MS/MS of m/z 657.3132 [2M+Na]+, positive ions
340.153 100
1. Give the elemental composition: C18H23NO4
2. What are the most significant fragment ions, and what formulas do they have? 340.153 C18H23NNaO4+
3. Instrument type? Bruker timsTOF Pro 2
4. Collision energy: 20 eV
5. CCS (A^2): 255.9
